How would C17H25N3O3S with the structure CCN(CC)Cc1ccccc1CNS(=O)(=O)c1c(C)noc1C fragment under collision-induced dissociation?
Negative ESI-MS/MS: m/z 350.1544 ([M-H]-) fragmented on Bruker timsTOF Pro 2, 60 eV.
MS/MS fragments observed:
s (>30%) | 79.9815 [H2NO2S-]	63.9626 [O2S-]
m (5-30%) | 175.0231	175.0205	175.0166	95.0237	77.9658 [NO2S-]	64.9712 [HO2S-]
Collision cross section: 183.6
